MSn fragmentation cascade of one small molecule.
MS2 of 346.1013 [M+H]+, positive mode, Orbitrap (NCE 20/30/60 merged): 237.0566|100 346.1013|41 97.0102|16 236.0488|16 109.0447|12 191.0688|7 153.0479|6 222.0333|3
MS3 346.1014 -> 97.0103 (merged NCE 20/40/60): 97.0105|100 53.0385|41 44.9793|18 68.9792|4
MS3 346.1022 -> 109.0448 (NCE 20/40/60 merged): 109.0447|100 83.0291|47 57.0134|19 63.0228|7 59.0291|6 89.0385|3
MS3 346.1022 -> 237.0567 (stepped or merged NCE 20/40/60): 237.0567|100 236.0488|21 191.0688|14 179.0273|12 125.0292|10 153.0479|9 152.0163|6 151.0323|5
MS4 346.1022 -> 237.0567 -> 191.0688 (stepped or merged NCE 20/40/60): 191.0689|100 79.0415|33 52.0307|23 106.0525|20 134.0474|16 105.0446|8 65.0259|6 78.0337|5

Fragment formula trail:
C17H17FN3O2S+ -(C10H11N3O2S)-> C7H6F+
C17H17FN3O2S+ -(C7H6F)-> C10H11N3O2S+ -(CH2S)-> C9H9N3O2+
- Assigned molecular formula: C17H16FN3O2S
- Deduced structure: Cc1cnc2c(c1SCc1ccccc1F)c(=O)n(C)c(=O)n2C
